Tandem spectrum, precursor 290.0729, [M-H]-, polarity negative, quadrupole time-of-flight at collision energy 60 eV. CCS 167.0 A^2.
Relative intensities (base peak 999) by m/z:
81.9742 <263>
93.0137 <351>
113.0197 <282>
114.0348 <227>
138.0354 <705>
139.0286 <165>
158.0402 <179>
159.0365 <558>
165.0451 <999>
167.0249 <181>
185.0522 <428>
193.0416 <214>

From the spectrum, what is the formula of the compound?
C14H11F2N3O2
Can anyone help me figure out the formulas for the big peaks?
185.0522 C11H6FN2-, 113.0197 C6H3F2-, 93.0137 C6H2F-
Functional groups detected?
amide; benzene ring; pyrimidine; aryl fluoride
Structural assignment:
CNC(=O)c1cnc(C=Cc2cccc(F)c2F)[nH]c1=O
